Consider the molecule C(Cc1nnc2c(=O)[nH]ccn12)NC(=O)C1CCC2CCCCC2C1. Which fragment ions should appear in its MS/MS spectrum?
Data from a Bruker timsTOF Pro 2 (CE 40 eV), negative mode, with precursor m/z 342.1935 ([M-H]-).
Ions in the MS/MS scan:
108.020	84
109.027	10
148.039	3
149.047	100
161.047	5
178.073	5
342.194	99
